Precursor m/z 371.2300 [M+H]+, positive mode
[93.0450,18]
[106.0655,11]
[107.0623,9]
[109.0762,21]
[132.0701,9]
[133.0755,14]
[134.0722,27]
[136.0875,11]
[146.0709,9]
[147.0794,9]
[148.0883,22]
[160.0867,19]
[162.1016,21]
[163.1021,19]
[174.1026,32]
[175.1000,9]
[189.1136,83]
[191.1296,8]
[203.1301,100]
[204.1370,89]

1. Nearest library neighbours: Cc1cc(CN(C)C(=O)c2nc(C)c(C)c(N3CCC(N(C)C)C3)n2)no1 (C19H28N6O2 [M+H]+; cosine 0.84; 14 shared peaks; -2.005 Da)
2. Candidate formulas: C18H26N8O (-0.6 ppm), C20H35ClN2S (+4.8 ppm), C22H36Cl2 (+9.0 ppm), C21H30N4S (+9.7 ppm); 41 CHNOPSFCl formulas within 10 ppm
3. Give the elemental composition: C18H26N8O
4. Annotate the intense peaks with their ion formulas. 203.1301 C11H15N4+, 189.1136 C10H13N4+, 174.1026 C10H12N3+, 162.1016 C9H12N3+, 160.0867 C9H10N3+, 148.0883 C8H10N3+, 134.0722 C7H8N3+, 109.0762 C6H9N2+
5. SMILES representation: Cc1nc(C(=O)N2CCn3cnnc3C2)nc(N2CCC(N(C)C)C2)c1C
6. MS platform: Bruker timsTOF Pro 2
7. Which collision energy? 60 eV
8. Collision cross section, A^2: 185.3
